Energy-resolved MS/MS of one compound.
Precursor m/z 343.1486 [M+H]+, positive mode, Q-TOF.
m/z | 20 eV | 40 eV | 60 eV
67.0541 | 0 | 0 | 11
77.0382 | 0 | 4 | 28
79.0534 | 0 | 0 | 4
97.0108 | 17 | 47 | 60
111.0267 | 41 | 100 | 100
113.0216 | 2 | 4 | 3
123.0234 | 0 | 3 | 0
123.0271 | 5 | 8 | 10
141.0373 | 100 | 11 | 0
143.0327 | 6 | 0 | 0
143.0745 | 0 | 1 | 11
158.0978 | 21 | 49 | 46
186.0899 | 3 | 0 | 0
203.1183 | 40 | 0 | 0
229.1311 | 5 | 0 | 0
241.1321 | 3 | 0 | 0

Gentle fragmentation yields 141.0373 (C7H9OS+) as the main ion, while stronger fragmentation makes 111.0267 (C6H7S+) the main ion.
Formula	C19H22N2O2S
Name	2-(7-ethyl-1H-indol-3-yl)-N-[3-hydroxy-1-(thiophen-2-yl)propyl]acetamide
Smiles	CCc1cccc2c(CC(=O)NC(CCO)c3cccs3)c[nH]c12
